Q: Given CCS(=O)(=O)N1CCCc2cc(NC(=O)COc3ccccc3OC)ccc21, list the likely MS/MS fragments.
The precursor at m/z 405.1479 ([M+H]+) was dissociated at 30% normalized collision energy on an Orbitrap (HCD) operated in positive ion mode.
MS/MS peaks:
major [30-100%]: 161.107 [C10H13N2+]; 187.087 [C11H11N2O+]; 189.102 [C11H13N2O+]; 253.100 [C12H17N2O2S+]; 311.139 [C18H19N2O3+] | moderate [5-30%]: 122.036 [C7H6O2+]; 125.060 [C7H9O2+]; 137.060 [C8H9O2+]; 147.092 [C9H11N2+]; 159.092 [C10H11N2+]; 160.099 [C10H12N2+]; 188.094 [C11H12N2O+]; 312.146 [C18H20N2O3+] | minor [0-5%]: 155.070; 283.145 [C17H19N2O2+]; 405.147 [C20H25N2O5S+]
